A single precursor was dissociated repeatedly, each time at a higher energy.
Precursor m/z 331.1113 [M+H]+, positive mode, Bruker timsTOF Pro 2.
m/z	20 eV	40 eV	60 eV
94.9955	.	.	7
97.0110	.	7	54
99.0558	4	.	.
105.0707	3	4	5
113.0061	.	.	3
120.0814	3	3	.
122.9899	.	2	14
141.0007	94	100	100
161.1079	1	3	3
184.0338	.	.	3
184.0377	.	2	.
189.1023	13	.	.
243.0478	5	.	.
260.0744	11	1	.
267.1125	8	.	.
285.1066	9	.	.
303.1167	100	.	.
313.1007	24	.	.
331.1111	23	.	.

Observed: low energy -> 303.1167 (C16H19N2O2S+) base peak; high energy -> 141.0007 (C6H5O2S+) base peak.
- Annotated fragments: 313.1007 C17H17N2O2S+; 303.1167 C16H19N2O2S+; 260.0744 C14H14NO2S+; 189.1023 C11H13N2O+; 141.0007 C6H5O2S+; 122.9899 C6H3OS+; 97.0110 C5H5S+
- What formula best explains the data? C17H18N2O3S
- Elucidated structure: Cc1cccc(C2C(=O)NCCN2Cc2csc(C(=O)O)c2)c1
